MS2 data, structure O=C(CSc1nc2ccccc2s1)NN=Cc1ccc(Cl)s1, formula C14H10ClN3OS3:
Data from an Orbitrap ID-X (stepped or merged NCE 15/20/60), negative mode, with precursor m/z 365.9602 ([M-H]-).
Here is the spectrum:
+++ > 30 %:
291.9756 165.9777 [C7H4NS2-]
++ 5–30 %:
148.0088 134.0059 [C7H4NS-] 255.9991 81.9748 149.0166
+ ≤ 5 %:
201.9775 222.9988 173.0164 57.9750 [CNS-] 105.9748 [C5NS-]
